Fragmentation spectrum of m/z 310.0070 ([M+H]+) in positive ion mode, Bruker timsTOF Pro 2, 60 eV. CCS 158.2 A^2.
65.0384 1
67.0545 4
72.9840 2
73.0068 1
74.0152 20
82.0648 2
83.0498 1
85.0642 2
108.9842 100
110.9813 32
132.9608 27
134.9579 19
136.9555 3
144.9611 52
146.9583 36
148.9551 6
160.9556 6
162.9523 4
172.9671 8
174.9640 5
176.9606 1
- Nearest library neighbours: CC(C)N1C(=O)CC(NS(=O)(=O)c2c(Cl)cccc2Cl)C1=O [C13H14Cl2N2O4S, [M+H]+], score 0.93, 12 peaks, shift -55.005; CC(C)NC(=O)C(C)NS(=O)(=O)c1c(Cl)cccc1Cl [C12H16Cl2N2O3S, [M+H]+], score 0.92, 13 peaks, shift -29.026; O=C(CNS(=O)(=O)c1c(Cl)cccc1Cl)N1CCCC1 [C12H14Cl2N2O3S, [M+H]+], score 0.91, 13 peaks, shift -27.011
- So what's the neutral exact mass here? 308.9993
- Write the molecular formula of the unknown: C11H13Cl2NO3S
- Formula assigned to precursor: C11H14Cl2NO3S+
- SMILES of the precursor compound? O=S(=O)(NCC1CCCO1)c1c(Cl)cccc1Cl
- Structure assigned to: 2,6-dichloro-N-[(oxolan-2-yl)methyl]benzene-1-sulfonamide
